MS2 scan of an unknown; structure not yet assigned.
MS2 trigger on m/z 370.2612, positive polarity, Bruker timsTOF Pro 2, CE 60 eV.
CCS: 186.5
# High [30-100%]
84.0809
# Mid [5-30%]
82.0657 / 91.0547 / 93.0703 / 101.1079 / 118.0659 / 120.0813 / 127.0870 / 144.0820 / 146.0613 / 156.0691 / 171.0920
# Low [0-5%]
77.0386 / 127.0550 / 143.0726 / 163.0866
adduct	[M+H]+
neutral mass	369.2529
fragments	127.0870 C6H11N2O+, 120.0813 C8H10N+, 84.0809 C5H10N+
formula	C21H31N5O
groups	tertiary amine; urea; benzene ring; piperidine; pyrazole
smiles	CC(C)(C)N1CCC(NC(=O)NCc2ccc(Cn3cccn3)cc2)CC1
name	3-(1-tert-butylpiperidin-4-yl)-1-({4-[(1H-pyrazol-1-yl)methyl]phenyl}methyl)urea
